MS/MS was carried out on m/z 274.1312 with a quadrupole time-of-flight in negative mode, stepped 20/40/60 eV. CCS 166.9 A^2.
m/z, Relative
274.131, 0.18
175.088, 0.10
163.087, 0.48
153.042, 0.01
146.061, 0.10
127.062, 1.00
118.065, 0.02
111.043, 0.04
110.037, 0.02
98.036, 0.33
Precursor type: [M-H]-. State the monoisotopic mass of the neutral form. 275.1382. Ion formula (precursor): C13H16N5O2-. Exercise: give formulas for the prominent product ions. 175.088 C10H11N2O-, 163.087 C9H11N2O-, 146.061 C9H8NO-, 127.062 C4H7N4O-, 98.036 C3H4N3O-. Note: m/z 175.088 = C10H11N2O-. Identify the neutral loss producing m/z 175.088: C3H5N3O. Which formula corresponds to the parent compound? C13H17N5O2. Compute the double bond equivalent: 8. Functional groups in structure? urea, benzene ring. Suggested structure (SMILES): CC(NC(=O)NCc1n[nH]c(=O)n1C)c1ccccc1. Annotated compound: 3-[(4-methyl-5-oxo-4,5-dihydro-1H-1,2,4-triazol-3-yl)methyl]-1-(1-phenylethyl)urea.
